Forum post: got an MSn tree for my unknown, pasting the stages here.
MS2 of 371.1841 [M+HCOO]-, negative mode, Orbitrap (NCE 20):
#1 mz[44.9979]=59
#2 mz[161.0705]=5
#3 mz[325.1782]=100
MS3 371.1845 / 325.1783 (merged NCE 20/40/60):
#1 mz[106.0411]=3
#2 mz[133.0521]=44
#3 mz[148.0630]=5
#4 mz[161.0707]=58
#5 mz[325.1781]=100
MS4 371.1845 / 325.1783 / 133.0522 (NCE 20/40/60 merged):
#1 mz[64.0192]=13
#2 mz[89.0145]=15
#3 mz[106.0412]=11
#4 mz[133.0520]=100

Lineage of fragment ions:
C18H23N6O3-, minus CH2O2 gives C17H21N6O-, minus C11H16N2O gives C6H5N4-
- Give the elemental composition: C17H22N6O
- Structure, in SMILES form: Cc1nnc2ccc(NCC(c3ccco3)N3CCCCC3)nn12
